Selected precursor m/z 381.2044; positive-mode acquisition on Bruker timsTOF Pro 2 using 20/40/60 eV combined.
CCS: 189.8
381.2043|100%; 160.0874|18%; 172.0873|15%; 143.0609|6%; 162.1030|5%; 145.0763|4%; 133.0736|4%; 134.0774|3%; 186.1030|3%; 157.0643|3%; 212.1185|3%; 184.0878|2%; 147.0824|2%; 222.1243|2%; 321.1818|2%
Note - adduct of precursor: [M+H]+. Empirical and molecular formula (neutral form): C20H24N6O2. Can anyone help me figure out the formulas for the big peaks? 172.0873 C10H10N3+, 162.1030 C9H12N3+, 160.0874 C9H10N3+, 145.0763 C9H9N2+, 143.0609 C9H7N2+. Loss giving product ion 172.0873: C10H15N3O2. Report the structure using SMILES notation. C(OC)C(=O)Nc1c[nH]nc1C1CCCN(c2ncnc3ccc(C)cc23)C1.
